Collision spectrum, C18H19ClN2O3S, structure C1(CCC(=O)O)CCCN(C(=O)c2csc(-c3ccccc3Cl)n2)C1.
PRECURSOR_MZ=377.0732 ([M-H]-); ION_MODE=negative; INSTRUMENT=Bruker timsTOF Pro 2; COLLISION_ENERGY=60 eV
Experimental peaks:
# Intense, >30%
196.081
# Moderate, 5-30%
132.047	134.007	147.016	156.103
# Faint, <5%
123.026	146.050
Collision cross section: 198.5
